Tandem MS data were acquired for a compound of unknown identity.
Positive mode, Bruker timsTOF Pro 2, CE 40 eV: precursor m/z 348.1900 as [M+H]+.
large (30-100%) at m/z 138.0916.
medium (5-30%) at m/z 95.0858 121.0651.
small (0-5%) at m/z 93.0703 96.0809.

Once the [M+H]+ adduct is accounted for, M = 348.1900 - 1.0073 = 347.1827 Da.
Of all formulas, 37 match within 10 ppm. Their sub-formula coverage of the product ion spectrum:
C16H24F3N3O2 +1.9 ppm, 100%
C14H21N9O2 +2.6 ppm, 100%
C18H25N3O4 -5.1 ppm, 100%
C19H21N7 -9.0 ppm, 100%
The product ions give C16H24F3N3O2 and C19H21N7 the same support; formula: C16H24F3N3O2 (+1.9 ppm, RDBE 5).
Peak-by-peak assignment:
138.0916 C8H12NO+, loss of C8H13F3N2O
121.0651 C8H9O+, loss of C8H16F3N3O
95.0858 C7H11+, loss of C9H14F3N3O2
Bond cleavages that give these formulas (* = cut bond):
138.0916 *C12CCCCC1NC(=O)C2
Compound: O=C1CC2(NC(=O)NC(C3CCCC3)C(F)(F)F)CCCCC2N1; Formula: C16H24F3N3O2
A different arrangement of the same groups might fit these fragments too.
